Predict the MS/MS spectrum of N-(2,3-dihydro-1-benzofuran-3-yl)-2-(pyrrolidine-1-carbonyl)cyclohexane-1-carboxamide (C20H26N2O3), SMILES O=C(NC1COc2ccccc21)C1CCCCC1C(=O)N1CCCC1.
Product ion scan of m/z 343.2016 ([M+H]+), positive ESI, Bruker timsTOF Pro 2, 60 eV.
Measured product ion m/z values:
TALL [> 30 %]:
91.055	98.060
MEDIUM [5–30 %]:
72.081	81.070	83.086	109.065	119.050	126.092	152.144	180.139	208.134
SHORT [≤ 5 %]:
108.082	154.087
Ion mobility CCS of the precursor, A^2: 186.4
